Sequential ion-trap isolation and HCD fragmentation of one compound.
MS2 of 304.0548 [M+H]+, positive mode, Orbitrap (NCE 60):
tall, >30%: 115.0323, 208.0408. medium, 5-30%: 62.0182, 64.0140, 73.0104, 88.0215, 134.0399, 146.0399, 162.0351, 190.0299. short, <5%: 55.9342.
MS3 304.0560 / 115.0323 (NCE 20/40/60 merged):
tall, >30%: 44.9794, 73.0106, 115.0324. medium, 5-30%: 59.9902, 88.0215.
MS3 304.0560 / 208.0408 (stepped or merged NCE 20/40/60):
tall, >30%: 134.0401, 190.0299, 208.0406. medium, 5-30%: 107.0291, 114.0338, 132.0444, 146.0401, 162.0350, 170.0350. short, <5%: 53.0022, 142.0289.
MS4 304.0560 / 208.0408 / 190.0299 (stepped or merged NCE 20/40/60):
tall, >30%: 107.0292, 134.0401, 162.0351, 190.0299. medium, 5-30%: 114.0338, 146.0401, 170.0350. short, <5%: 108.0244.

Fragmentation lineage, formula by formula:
C14H11FN3O2S+, minus C10H4FNO2 gives C4H7N2S+
What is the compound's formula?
C14H10FN3O2S
SMILES:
Cc1cnc(NC(=O)c2c[nH]c3c(F)cccc3c2=O)s1
